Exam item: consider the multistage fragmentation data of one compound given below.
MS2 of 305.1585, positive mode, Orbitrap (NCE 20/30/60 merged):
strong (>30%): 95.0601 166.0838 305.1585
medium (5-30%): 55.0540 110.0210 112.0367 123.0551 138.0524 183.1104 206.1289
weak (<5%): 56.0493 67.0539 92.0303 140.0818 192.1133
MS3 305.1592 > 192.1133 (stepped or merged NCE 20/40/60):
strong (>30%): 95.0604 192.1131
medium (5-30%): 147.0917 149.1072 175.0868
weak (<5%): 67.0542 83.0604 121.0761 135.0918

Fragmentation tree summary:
C13H20F3N4O+ -(C3H6F3N)-> C10H14N3O+
ADDUCT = [M+H]+
FORMULA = C13H19F3N4O
SMILES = Cn1cc(CC(=O)NC2CCN(CC(F)(F)F)CC2)cn1
NAME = 2-(1-methyl-1H-pyrazol-4-yl)-N-[1-(2,2,2-trifluoroethyl)piperidin-4-yl]acetamide
